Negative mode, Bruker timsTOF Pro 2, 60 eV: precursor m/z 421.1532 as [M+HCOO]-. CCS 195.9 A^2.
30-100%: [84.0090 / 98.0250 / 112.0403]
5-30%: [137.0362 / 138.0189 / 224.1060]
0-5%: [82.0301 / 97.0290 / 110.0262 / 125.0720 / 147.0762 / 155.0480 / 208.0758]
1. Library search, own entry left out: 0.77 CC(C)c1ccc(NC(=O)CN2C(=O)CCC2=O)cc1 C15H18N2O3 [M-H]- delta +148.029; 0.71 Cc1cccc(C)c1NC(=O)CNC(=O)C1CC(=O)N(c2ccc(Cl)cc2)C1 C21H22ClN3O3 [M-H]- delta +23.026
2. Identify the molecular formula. C18H21FN4O4
3. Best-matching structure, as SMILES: O=C(CN1C(=O)CCC1=O)N1CCN(C(=O)NCc2ccc(F)cc2)CC1
4. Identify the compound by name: 4-[2-(2,5-dioxopyrrolidin-1-yl)acetyl]-N-[(4-fluorophenyl)methyl]piperazine-1-carboxamide
